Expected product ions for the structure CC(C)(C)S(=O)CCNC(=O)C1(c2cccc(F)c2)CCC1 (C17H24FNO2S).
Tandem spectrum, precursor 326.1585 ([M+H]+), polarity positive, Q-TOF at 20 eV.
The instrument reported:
**TALL** 76.0215 [C2H6NS+] 149.0766 [C10H10F+] 270.0962 [C13H17FNO2S+]
**MEDIUM** 220.1134 [C13H15FNO+] 272.0940
**SHORT** 252.0860 [C13H15FNOS+] 326.1596 [C17H25FNO2S+]
CCS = 176.4
